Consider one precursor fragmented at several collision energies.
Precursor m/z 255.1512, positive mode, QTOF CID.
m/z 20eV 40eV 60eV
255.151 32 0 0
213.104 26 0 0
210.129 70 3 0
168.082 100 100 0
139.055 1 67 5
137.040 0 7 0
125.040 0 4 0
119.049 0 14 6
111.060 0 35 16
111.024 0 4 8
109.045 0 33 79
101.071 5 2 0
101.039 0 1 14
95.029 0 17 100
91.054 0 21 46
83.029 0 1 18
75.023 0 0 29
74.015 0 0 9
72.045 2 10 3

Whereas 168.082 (C9H11FNO+) is the most intense fragment under gentle conditions, 95.029 (C6H4F+) prevails under harsh ones.
ADDUCT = [M+H]+
FORMULA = C13H19FN2O2
SMILES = CC(C)N(CCOc1ccc(F)cc1)CC(N)=O
NAME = 2-{[2-(4-fluorophenoxy)ethyl](propan-2-yl)amino}acetamide
